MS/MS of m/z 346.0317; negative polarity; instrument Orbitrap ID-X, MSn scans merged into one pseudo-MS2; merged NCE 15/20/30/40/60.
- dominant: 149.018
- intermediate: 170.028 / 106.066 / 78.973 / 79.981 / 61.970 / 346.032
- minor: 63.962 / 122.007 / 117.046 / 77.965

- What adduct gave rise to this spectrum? [M-H]-
- Neutral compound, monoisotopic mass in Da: 347.0398
- Possible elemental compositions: C17H12Cl2FN3 (-0.7 ppm), C20H7F2NO3 (-1.2 ppm), C14H8F2N5O2P (+1.8 ppm), C9H15ClF5NO3S (+2.4 ppm), C15H13N3O3S2 (-2.5 ppm); 59 CHNOPSFCl formulas within 5 ppm
- From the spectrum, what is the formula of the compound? C15H13N3O3S2
- What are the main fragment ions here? 170.028 C7H8NO2S-, 149.018 C7H5N2S-, 78.973 HNO2S-
- Structure, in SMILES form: Cc1ccc(S(=O)(=O)NC(=O)Nc2nc3ccccc3s2)cc1
